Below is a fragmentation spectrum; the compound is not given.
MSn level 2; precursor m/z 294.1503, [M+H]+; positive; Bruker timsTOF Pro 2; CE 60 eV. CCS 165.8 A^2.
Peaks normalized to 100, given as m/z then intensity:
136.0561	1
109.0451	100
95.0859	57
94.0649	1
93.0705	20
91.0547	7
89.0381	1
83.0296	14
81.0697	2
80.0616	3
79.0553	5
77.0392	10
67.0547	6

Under [M+H]+, neutral M equals 294.1503 - 1.0073 = 293.1430 Da.
Taking C16H20FNO3 from the 18 candidates at 10 ppm (+1.0 ppm error, RDBE 7).
Observed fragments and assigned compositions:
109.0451 C7H6F+, loss of C9H15NO3; fluorobenzyl
95.0859 C7H11+, loss of C9H10FNO3
91.0547 C7H7+, loss of C9H14FNO3; benzyl/tropylium
80.0616 C6H8+, loss of C10H13FNO3
67.0547 C5H7+, loss of C11H14FNO3
Substructures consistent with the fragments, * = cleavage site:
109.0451 *Cc1ccc(F)cc1
95.0859 *C1CCCCCC1*
91.0547 *Cc1ccc(*)cc1
67.0547 *CCCCC*
Output: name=2-[2-(4-fluorophenyl)acetamido]cycloheptane-1-carboxylic acid; formula=C16H20FNO3; smiles=c1cc(CC(=O)NC2CCCCCC2C(=O)O)ccc1F
